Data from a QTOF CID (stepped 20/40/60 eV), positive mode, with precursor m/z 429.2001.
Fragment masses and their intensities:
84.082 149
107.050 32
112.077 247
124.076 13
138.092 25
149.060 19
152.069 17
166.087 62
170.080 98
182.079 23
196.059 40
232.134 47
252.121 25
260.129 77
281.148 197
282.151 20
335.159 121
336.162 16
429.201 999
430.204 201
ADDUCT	[M+H]+
PRECURSOR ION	C21H28F3N2O4+
FORMULA	C21H27F3N2O4
GROUPS	amide; alcohol; benzene ring; piperidine; trifluoromethyl
SMILES	O=C(CCOc1ccccc1)N1CCCC(C(=O)N2CCC(O)(C(F)(F)F)CC2)C1
